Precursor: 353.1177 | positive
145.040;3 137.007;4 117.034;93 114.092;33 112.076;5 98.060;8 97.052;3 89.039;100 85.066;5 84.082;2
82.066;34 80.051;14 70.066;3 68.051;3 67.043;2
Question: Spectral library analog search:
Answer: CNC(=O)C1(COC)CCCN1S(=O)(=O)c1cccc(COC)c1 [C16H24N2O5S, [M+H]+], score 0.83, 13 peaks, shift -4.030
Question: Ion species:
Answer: [M+H]+
Question: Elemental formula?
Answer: C16H20N2O5S
Question: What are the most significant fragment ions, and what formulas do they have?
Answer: 117.034 C8H5O+; 114.092 C6H12NO+; 112.076 C6H10NO+; 98.060 C5H8NO+; 89.039 C7H5+; 85.066 C5H9O+; 82.066 C5H8N+; 80.051 C5H6N+
Question: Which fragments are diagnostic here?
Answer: 70.066 = pyrrolinium (proline/pyrrolidine immonium)
Question: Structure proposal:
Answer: CNC(=O)C1(COC)CCCN1S(=O)(=O)c1cccc2ccoc12
Question: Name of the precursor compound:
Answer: 1-(1-benzofuran-7-sulfonyl)-2-(methoxymethyl)-N-methylpyrrolidine-2-carboxamide
Question: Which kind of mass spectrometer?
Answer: Bruker timsTOF Pro 2
Question: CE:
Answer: 60 eV
Question: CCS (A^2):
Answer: 171.3
